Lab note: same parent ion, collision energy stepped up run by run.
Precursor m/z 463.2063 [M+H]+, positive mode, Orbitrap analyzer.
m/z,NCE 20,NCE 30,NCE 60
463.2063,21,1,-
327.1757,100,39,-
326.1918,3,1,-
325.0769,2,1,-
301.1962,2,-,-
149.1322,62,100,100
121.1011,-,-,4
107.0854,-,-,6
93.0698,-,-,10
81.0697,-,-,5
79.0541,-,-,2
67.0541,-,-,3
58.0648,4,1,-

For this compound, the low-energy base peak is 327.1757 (C21H24FO2+) and the high-energy base peak is 149.1322 (C11H17+).
Question: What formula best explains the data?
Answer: C24H31FN2O4S
Question: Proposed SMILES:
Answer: c1c(F)c(C(=O)NS(=O)(=O)N2CCC2)cc(C2CC2)c1OCC12CC3CC(CC(C3)C1)C2
